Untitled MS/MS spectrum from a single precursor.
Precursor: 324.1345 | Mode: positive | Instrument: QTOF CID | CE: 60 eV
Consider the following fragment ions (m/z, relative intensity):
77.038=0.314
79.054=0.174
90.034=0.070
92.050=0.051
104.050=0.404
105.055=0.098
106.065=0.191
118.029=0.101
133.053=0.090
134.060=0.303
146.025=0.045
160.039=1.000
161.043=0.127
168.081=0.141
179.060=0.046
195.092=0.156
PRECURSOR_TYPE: [M+H]+
Monoisotopic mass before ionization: 323.1270
Hallmark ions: 77.038 = phenyl
Give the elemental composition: C18H17N3O3
Inferred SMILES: CCNC(=O)c1cccc(NC(=O)c2cc3nc(C)ccc3o2)c1
